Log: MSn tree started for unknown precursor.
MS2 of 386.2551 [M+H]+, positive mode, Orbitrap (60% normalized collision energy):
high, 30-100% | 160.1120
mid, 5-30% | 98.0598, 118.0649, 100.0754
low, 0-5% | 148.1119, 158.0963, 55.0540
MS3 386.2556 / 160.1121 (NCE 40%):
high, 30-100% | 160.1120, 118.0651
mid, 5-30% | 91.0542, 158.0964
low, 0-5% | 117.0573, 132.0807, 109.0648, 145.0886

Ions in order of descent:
C21H32N5O2+, minus C10H18N4O2 gives C11H14N+
Q: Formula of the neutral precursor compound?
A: C21H31N5O2
Q: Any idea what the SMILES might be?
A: O=C(NCc1ccccc1N1CCCC1)N1CCN(C(=O)N2CCCC2)CC1
